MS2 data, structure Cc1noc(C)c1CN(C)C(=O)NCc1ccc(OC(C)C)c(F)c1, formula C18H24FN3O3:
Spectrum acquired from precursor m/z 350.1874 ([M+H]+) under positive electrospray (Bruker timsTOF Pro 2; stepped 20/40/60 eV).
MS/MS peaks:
77.0392 ... 6%, 105.0341 ... 6%, 110.0605 ... 14%, 125.0404 ... 100%, 167.0872 ... 4%, 211.0883 ... 4%, 308.1411 ... 73%, 350.1880 ... 32%
